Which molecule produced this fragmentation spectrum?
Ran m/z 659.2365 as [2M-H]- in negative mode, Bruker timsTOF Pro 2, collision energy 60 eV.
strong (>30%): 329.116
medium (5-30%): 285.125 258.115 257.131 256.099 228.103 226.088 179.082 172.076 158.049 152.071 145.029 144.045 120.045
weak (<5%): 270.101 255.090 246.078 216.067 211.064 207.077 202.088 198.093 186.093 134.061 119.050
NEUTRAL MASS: 330.1216
PRECURSOR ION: C34H35N4O10-
FRAGMENTS: 329.116 C17H17N2O5-, 285.125 C16H17N2O3-, 256.099 C15H14NO3-
FORMULA: C17H18N2O5
RDBE: 10
GROUPS: carboxylic acid, amide, benzene ring
SMILES: Cc1cc(C2(NC(=O)c3cccc(C(=O)O)c3)CCOCC2)on1
